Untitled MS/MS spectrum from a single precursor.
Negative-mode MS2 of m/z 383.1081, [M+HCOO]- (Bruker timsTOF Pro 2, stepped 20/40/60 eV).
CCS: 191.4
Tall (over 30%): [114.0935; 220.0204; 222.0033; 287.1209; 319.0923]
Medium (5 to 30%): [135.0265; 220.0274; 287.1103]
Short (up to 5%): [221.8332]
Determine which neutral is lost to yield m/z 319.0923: CH4O3
What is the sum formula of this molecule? C16H19FN2O3S
Groups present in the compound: amide, benzene ring, aryl fluoride
Identify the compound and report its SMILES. N(CC(C)C)C(=O)CS(=O)Cc1coc(-c2cccc(F)c2)n1
